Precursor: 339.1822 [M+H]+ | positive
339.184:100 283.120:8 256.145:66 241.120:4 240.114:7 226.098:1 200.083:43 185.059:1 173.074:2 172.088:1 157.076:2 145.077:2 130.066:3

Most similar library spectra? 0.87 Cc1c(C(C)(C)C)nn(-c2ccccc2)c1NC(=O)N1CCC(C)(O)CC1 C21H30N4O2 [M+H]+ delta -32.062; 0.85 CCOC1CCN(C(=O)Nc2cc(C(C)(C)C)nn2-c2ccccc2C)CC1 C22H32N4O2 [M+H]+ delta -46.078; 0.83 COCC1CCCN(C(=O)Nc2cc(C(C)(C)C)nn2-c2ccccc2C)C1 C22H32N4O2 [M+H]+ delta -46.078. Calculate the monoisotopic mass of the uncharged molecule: 338.1743. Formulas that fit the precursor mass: C19H22N4O2 (+1.9 ppm), C14H23ClN8 (+4.4 ppm), C12H19FN10O (+6.5 ppm), C12H27FN6S2 (+7.9 ppm); 39 CHNOPSFCl formulas within 10 ppm. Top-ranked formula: C19H22N4O2. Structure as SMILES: Cc1cc(C(=O)Nc2c(C)c(C(C)(C)C)nn2-c2ccccc2)no1. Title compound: N-(3-tert-butyl-4-methyl-1-phenyl-1H-pyrazol-5-yl)-5-methyl-1,2-oxazole-3-carboxamide. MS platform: Bruker timsTOF Pro 2. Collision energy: 20/40/60 eV combined. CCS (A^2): 186.6.
